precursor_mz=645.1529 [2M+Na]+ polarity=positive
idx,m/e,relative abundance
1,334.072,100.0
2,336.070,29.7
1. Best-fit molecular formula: C17H14ClN3O
2. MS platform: Bruker timsTOF Pro 2
3. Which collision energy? stepped 20/40 eV
4. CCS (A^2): 227.7
